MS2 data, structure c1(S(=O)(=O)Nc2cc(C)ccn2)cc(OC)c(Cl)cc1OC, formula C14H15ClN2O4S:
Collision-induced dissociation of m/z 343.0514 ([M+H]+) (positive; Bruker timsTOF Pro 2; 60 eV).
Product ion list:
peak_list <- data.frame(mz = c(77.039, 80.050, 81.057, 108.057, 108.069, 111.000, 125.987, 157.006),
  intensity = c(63, 100, 55, 32, 59, 46, 52, 40),
  label = c("C6H5+", "C5H6N+", NA, NA, "C6H8N2+", "C6H4Cl+", NA, "C5H5N2O2S+"))
